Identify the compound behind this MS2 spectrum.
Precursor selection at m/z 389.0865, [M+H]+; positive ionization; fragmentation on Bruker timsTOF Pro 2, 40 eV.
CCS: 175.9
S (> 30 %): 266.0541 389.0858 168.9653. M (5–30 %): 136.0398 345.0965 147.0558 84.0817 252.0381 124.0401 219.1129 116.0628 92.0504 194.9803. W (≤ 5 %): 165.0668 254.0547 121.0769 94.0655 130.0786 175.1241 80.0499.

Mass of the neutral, [M+H]+ basis: 389.0865 - 1.0073 = 388.0792 Da
Elemental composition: C19H21BrN2O2, +1.5 ppm, RDBE 10.
Here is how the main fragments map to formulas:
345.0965 C18H22BrN2+, loss of carbon dioxide (CO2)
266.0541 C13H17BrN+, loss of C6H5NO2
168.9653 C7H6Br+, loss of C12H16N2O2
147.0558 C8H7N2O+, loss of C11H15BrO
136.0398 C7H6NO2+, loss of C12H16BrN
Fragment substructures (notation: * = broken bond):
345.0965 *c1cccnc1CN1CCCCC1Cc1cccc(Br)c1
266.0541 *CN1CCCCC1Cc1cccc(Br)c1
168.9653 *Cc1cccc(Br)c1
136.0398 *Cc1ncccc1C(=O)O
Spectrum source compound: O=C(O)c1cccnc1CN1CCCCC1Cc1cccc(Br)c1, C19H21BrN2O2.
